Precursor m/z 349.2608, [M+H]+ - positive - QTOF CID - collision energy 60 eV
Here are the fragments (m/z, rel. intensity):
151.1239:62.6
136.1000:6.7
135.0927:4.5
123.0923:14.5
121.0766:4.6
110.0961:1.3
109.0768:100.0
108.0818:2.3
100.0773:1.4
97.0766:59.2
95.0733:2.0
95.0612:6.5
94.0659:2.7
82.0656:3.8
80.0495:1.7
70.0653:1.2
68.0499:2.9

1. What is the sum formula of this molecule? C19H32N4O2
2. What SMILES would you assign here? CC(C)(C)c1nn(C)cc1CN1CCCCC1C(=O)N1CCOCC1
